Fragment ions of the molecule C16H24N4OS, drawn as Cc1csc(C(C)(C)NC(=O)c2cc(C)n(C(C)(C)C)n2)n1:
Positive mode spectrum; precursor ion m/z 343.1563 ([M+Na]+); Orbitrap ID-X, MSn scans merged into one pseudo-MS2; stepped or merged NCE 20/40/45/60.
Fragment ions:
82.065=3.8
97.065=5.2
231.149=3.7
246.160=7.1
247.163=14.6
248.176=11.8
287.093=2.8 <C12H16N4NaOS+>
343.156=100.0 <C16H24N4NaOS+>
